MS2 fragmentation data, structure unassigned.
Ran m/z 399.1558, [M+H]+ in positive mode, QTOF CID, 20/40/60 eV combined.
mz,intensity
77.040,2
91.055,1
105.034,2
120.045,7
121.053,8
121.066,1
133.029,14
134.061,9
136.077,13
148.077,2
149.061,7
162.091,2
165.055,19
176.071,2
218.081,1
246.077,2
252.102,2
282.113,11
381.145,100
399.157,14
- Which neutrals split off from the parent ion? H2O (water) to 381.145
- Molecular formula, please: C21H22N2O6
- Assigned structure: COc1ccc(CNC(=O)C2CC(=O)N(c3ccccc3OC)C2)cc1C(=O)O
